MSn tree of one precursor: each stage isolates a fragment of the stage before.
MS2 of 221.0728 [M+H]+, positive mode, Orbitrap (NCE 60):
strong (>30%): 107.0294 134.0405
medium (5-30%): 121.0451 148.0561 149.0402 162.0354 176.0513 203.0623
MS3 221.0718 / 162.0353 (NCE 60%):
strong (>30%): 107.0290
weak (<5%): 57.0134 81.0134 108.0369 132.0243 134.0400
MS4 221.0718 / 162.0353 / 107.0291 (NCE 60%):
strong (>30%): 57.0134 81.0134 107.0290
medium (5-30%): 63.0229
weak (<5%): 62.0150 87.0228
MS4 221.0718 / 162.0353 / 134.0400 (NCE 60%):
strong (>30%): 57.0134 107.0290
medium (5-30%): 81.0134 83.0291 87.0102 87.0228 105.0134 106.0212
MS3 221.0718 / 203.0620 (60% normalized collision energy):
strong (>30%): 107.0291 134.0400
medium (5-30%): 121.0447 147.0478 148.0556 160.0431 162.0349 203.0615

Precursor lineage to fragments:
C11H10FN2O2+, minus C2H5NO gives C9H5FNO+, minus C2HNO gives C7H4F+
C11H10FN2O2+, minus C2H5NO gives C9H5FNO+, minus CO gives C8H5FN+
C11H10FN2O2+, minus H2O gives C11H8FN2O+
Give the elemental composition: C11H9FN2O2
Canonical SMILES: Cn1cncc1-c1cc(F)ccc1C(=O)O
